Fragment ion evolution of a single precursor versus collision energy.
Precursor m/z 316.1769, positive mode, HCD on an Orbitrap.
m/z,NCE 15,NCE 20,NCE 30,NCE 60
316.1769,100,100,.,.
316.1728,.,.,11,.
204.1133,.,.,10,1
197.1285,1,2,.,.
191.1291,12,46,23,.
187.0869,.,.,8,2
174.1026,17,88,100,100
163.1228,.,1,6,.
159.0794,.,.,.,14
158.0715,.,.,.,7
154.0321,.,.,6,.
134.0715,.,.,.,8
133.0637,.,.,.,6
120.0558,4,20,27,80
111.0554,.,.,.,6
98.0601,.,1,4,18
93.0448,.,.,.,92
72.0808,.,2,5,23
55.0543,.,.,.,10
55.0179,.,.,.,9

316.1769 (C16H22N5O2+) is most intense at low collision energy but is overtaken by 174.1026 (C10H12N3+) at high collision energy.
- How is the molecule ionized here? [M+H]+
- Formula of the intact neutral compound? C16H21N5O2
- Structure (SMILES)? N(C(=O)C1CCCC(=O)N1)C(c1nnc2ccccn12)C(C)C
